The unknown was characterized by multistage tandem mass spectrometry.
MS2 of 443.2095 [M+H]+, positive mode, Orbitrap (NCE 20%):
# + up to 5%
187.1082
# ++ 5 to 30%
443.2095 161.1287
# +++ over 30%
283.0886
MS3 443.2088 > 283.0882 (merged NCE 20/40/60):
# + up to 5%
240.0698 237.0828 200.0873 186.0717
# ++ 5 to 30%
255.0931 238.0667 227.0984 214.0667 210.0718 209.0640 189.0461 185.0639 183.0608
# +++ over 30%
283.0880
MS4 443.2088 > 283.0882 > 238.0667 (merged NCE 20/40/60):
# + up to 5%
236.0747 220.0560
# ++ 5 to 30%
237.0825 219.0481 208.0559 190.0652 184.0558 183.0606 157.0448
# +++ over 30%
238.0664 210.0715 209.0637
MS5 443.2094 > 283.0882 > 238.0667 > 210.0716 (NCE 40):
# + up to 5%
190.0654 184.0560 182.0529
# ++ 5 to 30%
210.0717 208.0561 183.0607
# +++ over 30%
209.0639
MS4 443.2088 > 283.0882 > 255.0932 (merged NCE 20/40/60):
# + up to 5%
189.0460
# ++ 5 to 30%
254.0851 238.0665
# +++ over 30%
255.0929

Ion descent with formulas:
C23H28FN4O4+ -(C7H16N2O2)-> C16H12FN2O2+ -(CH3NO)-> C15H9FNO+ -(CO)-> C14H9FN+
C23H28FN4O4+ -(C7H16N2O2)-> C16H12FN2O2+ -(CO)-> C15H12FN2O+
- what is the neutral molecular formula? C23H27FN4O4
- Structural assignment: Cc1[nH]c(C=C2C(=O)Nc3ccc(F)cc32)c(C)c1C(=O)NCC(O)CN1CCOCC1
